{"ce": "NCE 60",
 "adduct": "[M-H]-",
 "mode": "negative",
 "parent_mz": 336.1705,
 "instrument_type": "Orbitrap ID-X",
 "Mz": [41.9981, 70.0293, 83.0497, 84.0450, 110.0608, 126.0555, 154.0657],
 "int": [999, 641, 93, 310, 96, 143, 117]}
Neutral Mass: 337.1790
Candidate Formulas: C12H27N5O4S (-1.8 ppm), C14H28ClN3O4 (+2.8 ppm), C20H23N3O2 (-3.7 ppm); 17 CHNOPSFCl formulas within 5 ppm
Formula: C20H23N3O2
Fragments: 84.0450 C4H6NO-; 70.0293 C3H4NO-; 41.9981 CNO-
Smiles: C1CC(C)(C(=O)NC(C)c2ccc(-c3cccnc3)cc2)CNC1=O
